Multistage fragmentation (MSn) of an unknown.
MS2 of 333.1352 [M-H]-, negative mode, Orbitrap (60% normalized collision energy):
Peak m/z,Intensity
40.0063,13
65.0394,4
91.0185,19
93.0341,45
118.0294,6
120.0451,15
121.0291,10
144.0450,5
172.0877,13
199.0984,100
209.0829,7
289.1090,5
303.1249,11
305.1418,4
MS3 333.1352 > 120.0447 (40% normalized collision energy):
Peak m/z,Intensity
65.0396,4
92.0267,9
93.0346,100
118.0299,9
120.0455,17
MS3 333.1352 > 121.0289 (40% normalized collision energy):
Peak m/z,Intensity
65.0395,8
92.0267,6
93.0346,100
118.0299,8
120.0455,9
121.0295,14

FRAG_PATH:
C19H17N4O2- -(C12H11N3O)-> C7H6NO-
C19H17N4O2- -(C12H12N4)-> C7H5O2-
1. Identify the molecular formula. C19H18N4O2
2. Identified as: N-[(2H-1,3-BENZODIOXOL-5-YL)METHYL]-6-METHYL-3-(4-METHYLPHENYL)-1,2,4-TRIAZIN-5-AMINE
3. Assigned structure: Cc1ccc(-c2nnc(C)c(NCc3ccc4c(c3)OCO4)n2)cc1
